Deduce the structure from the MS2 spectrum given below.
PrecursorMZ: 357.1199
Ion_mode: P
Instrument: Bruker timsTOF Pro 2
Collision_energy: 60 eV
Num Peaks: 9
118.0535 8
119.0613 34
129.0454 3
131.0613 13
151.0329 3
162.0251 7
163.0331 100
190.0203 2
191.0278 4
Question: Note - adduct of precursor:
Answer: [M+H]+
Question: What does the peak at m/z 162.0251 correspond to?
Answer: C8H6N2S+
Question: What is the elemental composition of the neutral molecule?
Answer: C15H18F2N4O2S
Question: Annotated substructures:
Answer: amide; thioether; benzene ring; imidazole
Question: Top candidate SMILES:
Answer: C(C(=O)NC(C)C(=O)NCC)n1c(SC(F)F)nc2ccccc21
